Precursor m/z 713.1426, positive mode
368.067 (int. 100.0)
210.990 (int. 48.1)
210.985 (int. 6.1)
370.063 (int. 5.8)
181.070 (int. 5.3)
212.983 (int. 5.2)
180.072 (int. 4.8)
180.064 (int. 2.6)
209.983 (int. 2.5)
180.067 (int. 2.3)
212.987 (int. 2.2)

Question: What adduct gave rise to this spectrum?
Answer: [2M+Na]+
Question: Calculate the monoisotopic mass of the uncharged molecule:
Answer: 345.0759
Question: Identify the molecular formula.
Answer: C14H14F3N3O2S
Question: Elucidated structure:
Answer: O=C(CS(=O)Cc1ccc(-n2cccn2)cc1)NCC(F)(F)F
Question: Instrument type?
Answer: Bruker timsTOF Pro 2
Question: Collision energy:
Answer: 40 eV
Question: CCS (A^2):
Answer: 233.7
